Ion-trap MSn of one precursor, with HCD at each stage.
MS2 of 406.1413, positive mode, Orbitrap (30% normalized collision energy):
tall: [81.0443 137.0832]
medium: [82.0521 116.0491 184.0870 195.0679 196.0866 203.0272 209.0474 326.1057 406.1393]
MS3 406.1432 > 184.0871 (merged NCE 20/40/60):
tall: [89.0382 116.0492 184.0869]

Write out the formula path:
C22H21ClN5O+ -(C11H11ClN2O)-> C11H10N3+
1. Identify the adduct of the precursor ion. [M+H]+
2. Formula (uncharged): C22H20ClN5O
3. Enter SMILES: N#Cc1ccc(Cn2cncc2CN2CCN(c3cccc(Cl)c3)C(=O)C2)cc1
